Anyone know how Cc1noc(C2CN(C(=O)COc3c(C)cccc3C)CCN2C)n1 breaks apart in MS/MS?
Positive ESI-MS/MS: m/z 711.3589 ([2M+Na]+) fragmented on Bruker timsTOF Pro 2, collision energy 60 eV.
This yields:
98.085 7 C5H10N2+
119.060 3 C7H7N2+
120.055 5 C6H6N3+
120.066 14
176.046 3 C8H6N3O2+
283.143 100
367.173 31 C18H24N4NaO3+
CCS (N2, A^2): 267.5
